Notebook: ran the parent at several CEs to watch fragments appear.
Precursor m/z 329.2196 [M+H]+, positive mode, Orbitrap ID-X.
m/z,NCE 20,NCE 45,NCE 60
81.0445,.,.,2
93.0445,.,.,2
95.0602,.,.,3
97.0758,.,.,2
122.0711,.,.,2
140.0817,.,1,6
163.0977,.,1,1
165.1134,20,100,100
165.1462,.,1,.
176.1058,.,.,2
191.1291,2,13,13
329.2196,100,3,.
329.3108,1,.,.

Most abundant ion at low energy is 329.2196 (C16H25N8+); at high energy it is 165.1134 (C8H13N4+).
Major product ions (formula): 191.1291 C10H15N4+, 165.1134 C8H13N4+. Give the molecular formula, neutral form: C16H24N8. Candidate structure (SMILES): CN(C)c1ccnc(N2CCN(c3nccc(N(C)C)n3)CC2)n1.
